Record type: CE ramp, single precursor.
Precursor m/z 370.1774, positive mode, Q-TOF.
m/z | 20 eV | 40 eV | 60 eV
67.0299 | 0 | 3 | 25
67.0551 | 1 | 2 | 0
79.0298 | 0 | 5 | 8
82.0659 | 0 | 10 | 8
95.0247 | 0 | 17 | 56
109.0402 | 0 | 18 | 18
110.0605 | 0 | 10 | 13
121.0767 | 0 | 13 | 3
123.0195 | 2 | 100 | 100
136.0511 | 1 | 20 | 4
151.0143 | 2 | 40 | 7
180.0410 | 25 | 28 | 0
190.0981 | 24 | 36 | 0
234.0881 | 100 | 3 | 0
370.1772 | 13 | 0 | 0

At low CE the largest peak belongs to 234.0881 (C11H12N3O3+); by high CE, 123.0195 (C5H3N2O2+) is largest.
ADDUCT	[M+H]+
FRAGMENTS	234.0881 C11H12N3O3+, 190.0981 C10H12N3O+, 180.0410 C7H6N3O3+, 151.0143 C6H3N2O3+, 136.0511 C6H6N3O+, 123.0195 C5H3N2O2+, 110.0605 C6H8NO+, 109.0402 C5H5N2O+
FORMULA	C20H23N3O4
NAME	5-{4-[4-(propan-2-yl)phenoxy]piperidine-1-carbonyl}pyrazine-2-carboxylic acid
SMILES	CC(C)c1ccc(OC2CCN(C(=O)c3cnc(C(=O)O)cn3)CC2)cc1
